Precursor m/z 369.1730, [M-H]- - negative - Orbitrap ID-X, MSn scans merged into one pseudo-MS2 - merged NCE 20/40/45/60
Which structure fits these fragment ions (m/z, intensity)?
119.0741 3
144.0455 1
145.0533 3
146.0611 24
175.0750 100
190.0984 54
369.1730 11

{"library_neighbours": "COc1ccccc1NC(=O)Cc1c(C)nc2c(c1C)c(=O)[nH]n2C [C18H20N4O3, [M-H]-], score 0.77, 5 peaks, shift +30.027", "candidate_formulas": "C16H28F2O7 (-0.1 ppm), C20H23FN4O2 (-0.6 ppm), C20H31FOS2 (+0.7 ppm), C15H32ClN2O4P (+3.9 ppm); 32 CHNOPSFCl formulas within 5 ppm", "formula": "C20H23FN4O2", "fragments": "190.0984 C10H12N3O-, 175.0750 C9H9N3O-, 146.0611 C9H8NO-", "smiles": "Cc1nc2c(c(C)c1CC(=O)NC(C)(C)c1ccc(F)cc1)c(=O)[nH]n2C"}
